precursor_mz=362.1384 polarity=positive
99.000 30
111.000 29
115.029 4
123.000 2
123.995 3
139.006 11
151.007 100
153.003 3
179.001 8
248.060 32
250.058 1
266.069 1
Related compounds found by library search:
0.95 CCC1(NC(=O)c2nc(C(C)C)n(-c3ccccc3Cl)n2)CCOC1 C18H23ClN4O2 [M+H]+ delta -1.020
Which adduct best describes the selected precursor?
[M+H]+
Exact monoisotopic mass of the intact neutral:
361.1306
Composition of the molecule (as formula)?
C17H20ClN5O2
Which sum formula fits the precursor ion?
C17H21ClN5O2+
What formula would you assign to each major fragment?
248.060 C12H11ClN3O+; 111.000 C6H4Cl+
Identify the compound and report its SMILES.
CC(C)c1nc(C(=O)N2CCCC2C(N)=O)nn1-c1ccccc1Cl
MS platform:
Bruker timsTOF Pro 2
Collision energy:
60 eV
Collision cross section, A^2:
183.5
